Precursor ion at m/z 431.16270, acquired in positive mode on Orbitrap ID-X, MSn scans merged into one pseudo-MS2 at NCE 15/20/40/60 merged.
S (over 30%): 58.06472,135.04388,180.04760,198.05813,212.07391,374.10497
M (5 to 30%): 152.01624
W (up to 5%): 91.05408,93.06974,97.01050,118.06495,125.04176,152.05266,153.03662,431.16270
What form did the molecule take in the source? [M+H]+. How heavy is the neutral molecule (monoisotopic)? 430.1562. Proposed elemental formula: C22H26N2O5S. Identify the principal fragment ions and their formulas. 374.10497 C19H20NO5S+; 212.07391 C10H14NO2S+; 198.05813 C9H12NO2S+; 180.04760 C9H10NOS+; 58.06472 C3H8N+. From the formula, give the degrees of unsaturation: 11. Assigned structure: COC(=O)c1c(NC(=O)Cc2ccc3c(c2)OCO3)sc2c1CC(C)(C)NC2(C)C.
